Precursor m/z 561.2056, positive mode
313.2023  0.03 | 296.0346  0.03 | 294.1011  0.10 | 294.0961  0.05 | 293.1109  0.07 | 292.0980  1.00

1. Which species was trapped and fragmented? [2M+Na]+
2. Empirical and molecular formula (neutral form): C13H19NO3S
3. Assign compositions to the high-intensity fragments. 292.0980 C13H19NNaO3S+
4. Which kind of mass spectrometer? Bruker timsTOF Pro 2
5. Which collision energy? 20 eV
6. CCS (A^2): 230.8
